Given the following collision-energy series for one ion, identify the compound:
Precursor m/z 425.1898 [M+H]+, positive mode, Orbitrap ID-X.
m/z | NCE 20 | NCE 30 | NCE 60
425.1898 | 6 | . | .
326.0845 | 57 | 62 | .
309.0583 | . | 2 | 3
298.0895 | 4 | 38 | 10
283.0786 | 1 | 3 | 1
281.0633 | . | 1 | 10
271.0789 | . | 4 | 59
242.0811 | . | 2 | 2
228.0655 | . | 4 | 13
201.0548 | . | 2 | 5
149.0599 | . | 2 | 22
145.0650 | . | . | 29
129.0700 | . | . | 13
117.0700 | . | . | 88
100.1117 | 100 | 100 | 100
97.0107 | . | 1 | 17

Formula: C24H28N2O3S
Smiles: Cc1cc(C)c2c(=O)cc(C(=O)NCC(c3cccs3)N3CCCCCC3)oc2c1
